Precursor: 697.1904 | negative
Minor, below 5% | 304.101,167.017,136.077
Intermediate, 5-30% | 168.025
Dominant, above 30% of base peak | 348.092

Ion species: [2M-H]-
Neutral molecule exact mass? 349.0984
Elemental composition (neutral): C17H19NO5S
Best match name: 3-(4-{[3-(methoxymethyl)phenyl]sulfamoyl}phenyl)propanoic acid
Structural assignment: COCc1cccc(NS(=O)(=O)c2ccc(CCC(=O)O)cc2)c1
Instrument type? Bruker timsTOF Pro 2
Energy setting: 20/40/60 eV combined
CCS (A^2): 242.7
